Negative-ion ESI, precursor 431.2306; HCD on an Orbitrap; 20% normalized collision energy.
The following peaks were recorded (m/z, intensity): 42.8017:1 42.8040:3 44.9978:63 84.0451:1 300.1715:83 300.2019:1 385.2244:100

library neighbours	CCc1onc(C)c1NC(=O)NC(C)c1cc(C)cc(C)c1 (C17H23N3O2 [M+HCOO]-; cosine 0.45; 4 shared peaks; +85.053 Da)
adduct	[M+HCOO]-
formula	C21H30N4O3
fragments	385.2244 C21H29N4O3-, 300.1715 C17H22N3O2-
smiles	CN(CC1CCN(C(=O)Nc2ccccc2)CC1)C(=O)CCN1CCCC1=O
